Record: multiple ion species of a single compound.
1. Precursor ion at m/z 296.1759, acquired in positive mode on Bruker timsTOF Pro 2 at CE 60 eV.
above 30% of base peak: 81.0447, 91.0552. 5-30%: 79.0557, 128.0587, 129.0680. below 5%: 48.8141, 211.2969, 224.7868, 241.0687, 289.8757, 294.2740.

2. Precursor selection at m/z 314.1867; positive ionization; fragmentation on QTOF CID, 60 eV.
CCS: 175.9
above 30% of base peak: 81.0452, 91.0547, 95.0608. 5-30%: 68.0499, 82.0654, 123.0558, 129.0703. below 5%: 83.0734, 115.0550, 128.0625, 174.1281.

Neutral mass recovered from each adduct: 313.1792 from 296.1759 as [M+H-H2O]+; 313.1794 from 314.1867 as [M+H]+.
{"formula": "C18H23N3O2", "fragments": "from the [M+H-H2O]+ precursor, 129.0680 C10H9+; 91.0552 C7H7+; 81.0447 C4H5N2+; 79.0557 C6H7+", "smiles": "O=C(CCc1c[nH]cn1)N1CCCC1(CO)Cc1ccccc1"}
